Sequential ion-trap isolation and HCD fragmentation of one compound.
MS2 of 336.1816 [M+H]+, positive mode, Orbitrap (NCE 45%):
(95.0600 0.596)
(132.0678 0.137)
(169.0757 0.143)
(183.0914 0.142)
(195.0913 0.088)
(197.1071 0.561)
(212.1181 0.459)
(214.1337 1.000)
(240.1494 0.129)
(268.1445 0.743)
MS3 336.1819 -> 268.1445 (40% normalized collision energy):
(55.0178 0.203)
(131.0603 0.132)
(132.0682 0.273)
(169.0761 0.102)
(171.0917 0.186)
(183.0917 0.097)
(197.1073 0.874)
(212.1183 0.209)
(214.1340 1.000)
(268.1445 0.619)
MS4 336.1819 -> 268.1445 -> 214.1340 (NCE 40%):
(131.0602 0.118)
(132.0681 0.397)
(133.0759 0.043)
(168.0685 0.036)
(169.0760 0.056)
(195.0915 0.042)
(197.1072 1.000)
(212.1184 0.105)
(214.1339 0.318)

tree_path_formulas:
C19H22N5O+ -(C3H4N2)-> C16H18N3O+ -(C3H2O)-> C13H16N3+
Molecular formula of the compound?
C19H21N5O
What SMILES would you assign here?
CC(C(=O)N1CCC(c2ccc3cccnc3n2)CC1)n1cccn1
